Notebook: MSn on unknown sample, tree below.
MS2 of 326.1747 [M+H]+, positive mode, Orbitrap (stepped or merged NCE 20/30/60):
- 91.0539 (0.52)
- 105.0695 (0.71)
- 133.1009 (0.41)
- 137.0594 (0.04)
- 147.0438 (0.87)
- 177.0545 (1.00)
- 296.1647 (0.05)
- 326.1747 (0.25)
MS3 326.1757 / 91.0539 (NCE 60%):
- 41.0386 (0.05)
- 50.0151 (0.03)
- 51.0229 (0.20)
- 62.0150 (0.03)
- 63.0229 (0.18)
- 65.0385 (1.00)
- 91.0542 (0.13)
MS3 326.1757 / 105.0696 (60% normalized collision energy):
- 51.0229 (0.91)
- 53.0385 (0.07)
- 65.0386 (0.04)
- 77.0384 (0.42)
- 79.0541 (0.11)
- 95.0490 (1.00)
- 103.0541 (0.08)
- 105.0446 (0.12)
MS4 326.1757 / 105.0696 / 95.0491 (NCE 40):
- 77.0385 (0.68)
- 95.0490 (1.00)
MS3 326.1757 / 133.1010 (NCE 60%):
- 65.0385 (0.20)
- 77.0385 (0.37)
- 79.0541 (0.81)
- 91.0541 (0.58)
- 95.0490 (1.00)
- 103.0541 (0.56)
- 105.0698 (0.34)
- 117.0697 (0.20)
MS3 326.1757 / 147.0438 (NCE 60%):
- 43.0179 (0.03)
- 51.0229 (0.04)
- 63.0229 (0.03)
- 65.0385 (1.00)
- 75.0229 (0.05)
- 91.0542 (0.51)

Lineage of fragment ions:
C20H24NO3+, minus C13H17NO3 gives C7H7+
C20H24NO3+, minus C12H15NO3 gives C8H9+
C20H24NO3+, minus C10H11NO3 gives C10H13+
C20H24NO3+, minus C11H17NO gives C9H7O2+
- What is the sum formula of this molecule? C20H23NO3
- Proposed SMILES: CCc1ccc(CCNC(=O)c2ccc(C3(O)COC3)cc2)cc1
